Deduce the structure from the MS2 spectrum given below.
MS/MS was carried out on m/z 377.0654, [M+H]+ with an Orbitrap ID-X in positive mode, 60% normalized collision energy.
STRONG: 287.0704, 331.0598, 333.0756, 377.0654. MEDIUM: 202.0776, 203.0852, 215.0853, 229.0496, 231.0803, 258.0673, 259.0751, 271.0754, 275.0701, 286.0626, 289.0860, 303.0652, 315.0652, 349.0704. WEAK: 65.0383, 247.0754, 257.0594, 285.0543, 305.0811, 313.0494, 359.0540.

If [M+H]+ is correct, the neutral compound is 377.0654 - 1.0073 = 376.0581 Da.
Only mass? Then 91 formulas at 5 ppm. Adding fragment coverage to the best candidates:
C13H13F5O7 -0.1 ppm, 98%
C10H16F3N4O4PS -0.2 ppm, 100%
C21H12O7 -0.5 ppm, 100%
C11H10F2N6O7 +0.6 ppm, 100%
C12H14FN4O7P -0.8 ppm, 100%
Equal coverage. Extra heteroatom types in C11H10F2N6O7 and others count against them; C21H12O7 stands (-0.5 ppm, RDBE 16).
So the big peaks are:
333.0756 C20H13O5+, loss of carbon dioxide (CO2)
331.0598 C20H11O5+, loss of formic acid (or H2O + CO) (CH2O2)
315.0652 C20H11O4+, loss of CH2O3
287.0704 C19H11O3+, loss of C2H2O4
259.0751 C18H11O2+, loss of C3H2O5
Here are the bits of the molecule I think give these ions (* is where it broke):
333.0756 *c1ccc2c(c1)C1(OC2=O)c2ccc(O)cc2Oc2cc(O)ccc21
331.0598 *c1ccc2c(c1)C1(OC2=O)c2ccc(O)cc2Oc2cc(O)ccc21
Chemical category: Benzopyrans / 1-benzopyrans
Assigned: 6-Carboxyfluorescein / C21H12O7 / O=C(O)c1ccc2c(c1)C1(OC2=O)c2ccc(O)cc2Oc2cc(O)ccc21
